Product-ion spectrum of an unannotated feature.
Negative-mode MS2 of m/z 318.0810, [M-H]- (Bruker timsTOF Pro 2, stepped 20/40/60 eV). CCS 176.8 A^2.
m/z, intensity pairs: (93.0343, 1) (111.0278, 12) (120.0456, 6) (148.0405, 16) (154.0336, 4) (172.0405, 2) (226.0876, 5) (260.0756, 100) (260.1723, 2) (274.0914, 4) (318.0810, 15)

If [M-H]- is correct, the neutral compound is 318.0810 + 1.0073 = 319.0883 Da.
The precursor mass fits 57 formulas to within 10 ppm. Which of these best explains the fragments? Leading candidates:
C9H17N7O2S2 -0.7 ppm, 94%
C16H17NO4S +1.4 ppm, 98%
C11H18ClN5O2S +4.1 ppm, 94%
C10H18N5O3PS +4.6 ppm, 95%
C9H14FN7O3S +6.2 ppm, 96%
Looks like C16H17NO4S is the answer: fragments fit, +1.4 ppm, RDBE 9.
Explaining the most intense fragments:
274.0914 C15H16NO2S-, loss of carbon dioxide (CO2)
260.0756 C14H14NO2S-, loss of C2H2O2
154.0336 C7H8NOS-, loss of C9H8O3
148.0405 C8H6NO2-, loss of C8H10O2S
120.0456 C7H6NO-, loss of C9H10O3S
111.0278 C6H7S-, loss of C10H9NO4
Portions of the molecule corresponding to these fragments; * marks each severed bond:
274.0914 *COc1cccc(CNC(=O)c2csc(C)c2C)c1
260.0756 *Oc1cccc(CNC(=O)c2csc(C)c2C)c1
154.0336 *NC(=O)c1csc(C)c1C
148.0405 *Oc1cccc(CNC(*)=O)c1
Answer: C16H17NO4S, Cc1scc(C(=O)NCc2cccc(OCC(=O)O)c2)c1C
